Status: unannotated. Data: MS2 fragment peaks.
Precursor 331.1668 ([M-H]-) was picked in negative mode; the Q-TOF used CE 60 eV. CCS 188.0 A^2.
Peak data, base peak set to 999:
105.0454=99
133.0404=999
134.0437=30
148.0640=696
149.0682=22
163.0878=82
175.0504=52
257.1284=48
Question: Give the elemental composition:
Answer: C18H24N2O4
Question: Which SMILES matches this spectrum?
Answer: CC(=O)N(C)c1ccc(NC(=O)CC2(C(=O)O)CCCCC2)cc1
